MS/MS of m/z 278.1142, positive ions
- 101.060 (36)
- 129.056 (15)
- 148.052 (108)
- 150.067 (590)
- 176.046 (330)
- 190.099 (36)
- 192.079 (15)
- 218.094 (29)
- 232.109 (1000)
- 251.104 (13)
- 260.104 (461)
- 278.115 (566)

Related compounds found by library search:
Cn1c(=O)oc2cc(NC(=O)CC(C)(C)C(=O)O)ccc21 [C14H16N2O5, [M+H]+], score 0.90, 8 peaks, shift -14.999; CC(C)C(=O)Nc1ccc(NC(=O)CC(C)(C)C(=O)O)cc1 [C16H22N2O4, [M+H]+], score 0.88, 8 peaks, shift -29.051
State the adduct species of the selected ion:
[M+H]+
State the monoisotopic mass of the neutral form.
277.1063
Formulas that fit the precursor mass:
C13H15N3O4 (+2.4 ppm), C10H19ClF3NO2 (+4.6 ppm), C8H15F4N3O3 (+7.1 ppm); 22 CHNOPSFCl formulas within 10 ppm
Give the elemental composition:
C13H15N3O4
Precursor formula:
C13H16N3O4+
Annotate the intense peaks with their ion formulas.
260.104 C13H14N3O3+, 232.109 C12H14N3O2+, 150.067 C7H8N3O+
Tentative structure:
Cc1noc2ncc(NC(=O)CC(C)CC(=O)O)cc12
Identity:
3-methyl-4-({3-methyl-[1,2]oxazolo[5,4-b]pyridin-5-yl}carbamoyl)butanoic acid
Instrument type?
Bruker timsTOF Pro 2
Collision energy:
20 eV
Collision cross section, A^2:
164.8
